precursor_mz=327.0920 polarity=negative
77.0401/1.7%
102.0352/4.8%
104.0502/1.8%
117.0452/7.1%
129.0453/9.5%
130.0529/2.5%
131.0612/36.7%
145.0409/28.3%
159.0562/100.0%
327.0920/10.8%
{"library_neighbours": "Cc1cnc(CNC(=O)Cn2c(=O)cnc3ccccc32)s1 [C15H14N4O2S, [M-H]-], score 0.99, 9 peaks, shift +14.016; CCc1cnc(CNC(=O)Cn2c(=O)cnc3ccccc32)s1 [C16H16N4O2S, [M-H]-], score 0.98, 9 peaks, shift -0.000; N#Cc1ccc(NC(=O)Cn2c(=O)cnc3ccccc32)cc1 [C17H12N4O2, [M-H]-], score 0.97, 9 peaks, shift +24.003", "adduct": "[M-H]-", "candidate_formulas": "C16H16N4O2S (-0.4 ppm), C11H19F2N2O5P (-2.1 ppm), C13H22F2O3S2 (+4.4 ppm), C16H13FN4O3 (+6.4 ppm), C23H17Cl (-7.9 ppm); 67 CHNOPSFCl formulas within 10 ppm", "formula": "C16H16N4O2S", "fragments": "159.0562 C9H7N2O-; 145.0409 C8H5N2O-; 131.0612 C8H7N2-", "smiles": "Cc1nc(CNC(=O)Cn2c(=O)cnc3ccccc32)sc1C", "instrument": "Bruker timsTOF Pro 2", "collision_energy": "stepped 20/40/60 eV", "ccs": "178.0"}
